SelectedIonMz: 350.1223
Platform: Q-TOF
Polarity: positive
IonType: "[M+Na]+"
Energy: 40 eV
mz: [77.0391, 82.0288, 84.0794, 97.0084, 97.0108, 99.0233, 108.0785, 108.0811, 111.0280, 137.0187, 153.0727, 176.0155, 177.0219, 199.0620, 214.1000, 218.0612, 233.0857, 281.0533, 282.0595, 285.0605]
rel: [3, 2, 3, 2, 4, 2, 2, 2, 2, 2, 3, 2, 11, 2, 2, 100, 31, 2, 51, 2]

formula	C16H25NO2S2
smiles	CC(C)(C)C(NC(=O)CS(=O)C1CCCC1)c1cccs1
name	2-(cyclopentanesulfinyl)-N-[2,2-dimethyl-1-(thiophen-2-yl)propyl]acetamide
